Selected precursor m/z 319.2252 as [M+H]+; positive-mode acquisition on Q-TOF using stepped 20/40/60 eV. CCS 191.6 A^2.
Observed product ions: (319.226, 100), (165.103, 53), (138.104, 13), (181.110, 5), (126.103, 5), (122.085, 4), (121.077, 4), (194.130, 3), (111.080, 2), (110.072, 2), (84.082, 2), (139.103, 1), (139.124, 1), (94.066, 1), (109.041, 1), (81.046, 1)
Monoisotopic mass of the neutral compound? 318.2168. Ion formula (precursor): C16H27N6O+. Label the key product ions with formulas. 181.110 C8H13N4O+, 165.103 C9H13N2O+, 138.104 C7H12N3+, 126.103 C6H12N3+, 122.085 C7H10N2+. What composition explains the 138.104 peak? C7H12N3+. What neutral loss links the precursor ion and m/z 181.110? C8H14N2. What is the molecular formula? C16H26N6O. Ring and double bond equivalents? 7. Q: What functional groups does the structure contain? amide, pyrazole. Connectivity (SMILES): CC(C)c1nnc(CNC(=O)c2cc(C(C)(C)C)nn2C)n1C.
